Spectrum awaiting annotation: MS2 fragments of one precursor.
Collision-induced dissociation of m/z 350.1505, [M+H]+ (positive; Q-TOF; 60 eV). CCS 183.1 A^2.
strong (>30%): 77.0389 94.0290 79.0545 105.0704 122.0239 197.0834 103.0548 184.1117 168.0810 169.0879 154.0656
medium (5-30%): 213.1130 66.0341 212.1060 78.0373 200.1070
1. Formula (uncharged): C20H19N3O3
2. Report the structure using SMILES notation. Cc1cccc(Oc2cc(CNC(=O)c3cc[nH]c(=O)c3)ccn2)c1C
